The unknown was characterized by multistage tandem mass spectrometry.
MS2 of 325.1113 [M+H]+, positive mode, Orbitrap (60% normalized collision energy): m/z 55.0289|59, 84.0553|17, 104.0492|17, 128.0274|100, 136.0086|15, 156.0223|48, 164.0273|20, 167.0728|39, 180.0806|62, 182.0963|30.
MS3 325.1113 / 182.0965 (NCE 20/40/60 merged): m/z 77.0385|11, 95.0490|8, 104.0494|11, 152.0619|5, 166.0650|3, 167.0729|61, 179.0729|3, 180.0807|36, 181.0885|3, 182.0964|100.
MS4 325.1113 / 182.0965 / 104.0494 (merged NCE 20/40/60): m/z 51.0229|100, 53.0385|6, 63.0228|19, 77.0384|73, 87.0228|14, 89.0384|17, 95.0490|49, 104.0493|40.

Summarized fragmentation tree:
C17H17N4OS+, minus C4H5N3OS gives C13H12N+, minus C6H6 gives C7H6N+
Which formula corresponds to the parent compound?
C17H16N4OS
What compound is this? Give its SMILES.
Cn1cnnc1SCC(=O)N(c1ccccc1)c1ccccc1
Which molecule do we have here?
2-[(4-methyl-4H-1,2,4-triazol-3-yl)sulfanyl]-N,N-diphenylacetamide
